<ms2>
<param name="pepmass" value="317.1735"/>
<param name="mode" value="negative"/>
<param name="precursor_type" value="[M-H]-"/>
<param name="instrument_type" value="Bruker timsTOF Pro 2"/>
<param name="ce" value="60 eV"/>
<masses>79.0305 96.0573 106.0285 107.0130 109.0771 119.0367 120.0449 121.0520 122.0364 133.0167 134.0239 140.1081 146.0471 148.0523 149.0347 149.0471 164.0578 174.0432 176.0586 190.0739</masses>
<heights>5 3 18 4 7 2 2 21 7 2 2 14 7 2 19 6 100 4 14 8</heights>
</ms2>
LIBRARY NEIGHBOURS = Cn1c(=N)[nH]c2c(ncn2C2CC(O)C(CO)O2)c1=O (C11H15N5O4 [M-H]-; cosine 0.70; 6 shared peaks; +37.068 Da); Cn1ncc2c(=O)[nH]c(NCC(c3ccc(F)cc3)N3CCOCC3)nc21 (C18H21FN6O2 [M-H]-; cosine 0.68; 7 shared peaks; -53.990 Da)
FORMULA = C15H22N6O2
FRAGMENTS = 176.0586 C7H6N5O-, 164.0578 C6H6N5O-, 140.1081 C8H14NO-, 121.0520 C5H5N4-, 106.0285 C6H4NO-
SMILES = CCCNC(=O)C1CCCN(c2nc3c(cnn3C)c(=O)[nH]2)C1
